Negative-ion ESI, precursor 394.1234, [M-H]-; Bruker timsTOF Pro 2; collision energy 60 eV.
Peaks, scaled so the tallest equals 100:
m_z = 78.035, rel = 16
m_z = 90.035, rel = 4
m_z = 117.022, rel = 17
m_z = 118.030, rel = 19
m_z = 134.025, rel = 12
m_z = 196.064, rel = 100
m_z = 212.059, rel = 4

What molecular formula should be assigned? C21H21N3O3S. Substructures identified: amide; aniline nitrogen; sulfonamide; benzene ring; pyridine. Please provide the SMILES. CC(C)c1ccc(NS(=O)(=O)c2ccc(NC(=O)c3ccncc3)cc2)cc1.
